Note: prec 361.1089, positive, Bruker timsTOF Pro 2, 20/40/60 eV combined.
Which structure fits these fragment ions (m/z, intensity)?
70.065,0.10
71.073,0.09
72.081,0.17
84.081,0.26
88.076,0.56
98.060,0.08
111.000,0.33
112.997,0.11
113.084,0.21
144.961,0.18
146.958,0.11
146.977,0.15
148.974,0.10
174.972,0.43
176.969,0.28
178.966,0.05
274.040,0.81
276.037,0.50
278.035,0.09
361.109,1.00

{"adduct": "[M+H]+", "neutral_mass": "360.1007", "fragments": "274.040 C12H14Cl2NO2+; 174.972 C7H5Cl2O+; 111.000 C6H4Cl+; 88.076 C4H10NO+; 84.081 C5H10N+", "formula": "C16H22Cl2N2O3", "smiles": "CC(C)(CNC(=O)COc1cc(Cl)ccc1Cl)N1CCOCC1"}
